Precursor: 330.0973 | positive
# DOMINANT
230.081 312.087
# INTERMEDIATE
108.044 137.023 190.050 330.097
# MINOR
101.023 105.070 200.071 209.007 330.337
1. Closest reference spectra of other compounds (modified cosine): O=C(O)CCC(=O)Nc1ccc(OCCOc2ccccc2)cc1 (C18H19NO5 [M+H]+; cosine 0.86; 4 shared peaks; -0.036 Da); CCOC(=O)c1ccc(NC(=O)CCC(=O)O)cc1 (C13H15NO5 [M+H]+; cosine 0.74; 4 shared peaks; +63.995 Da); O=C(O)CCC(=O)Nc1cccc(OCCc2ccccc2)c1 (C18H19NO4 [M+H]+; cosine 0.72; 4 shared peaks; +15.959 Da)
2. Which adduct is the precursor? [M+H]+
3. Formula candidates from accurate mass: C17H15NO6 (+0.3 ppm), C11H21Cl2N3O4 (-2.7 ppm), C10H12F5N5O2 (-3.3 ppm), C12H24ClNO3S2 (+4.3 ppm), C10H12FN7O5 (+4.9 ppm); 35 CHNOPSFCl formulas within 5 ppm
4. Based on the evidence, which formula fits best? C17H15NO6
5. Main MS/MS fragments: 312.087 C17H14NO5+; 230.081 C13H12NO3+; 190.050 C10H8NO3+; 137.023 C7H5O3+; 108.044 C6H6NO+; 101.023 C4H5O3+
6. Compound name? 4-[4-(1,3-benzodioxol-5-yloxy)anilino]-4-oxobutanoic acid
7. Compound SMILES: O=C(O)CCC(=O)Nc1ccc(Oc2ccc3c(c2)OCO3)cc1
8. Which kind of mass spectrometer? Orbitrap ID-X
9. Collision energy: 15% (normalized)
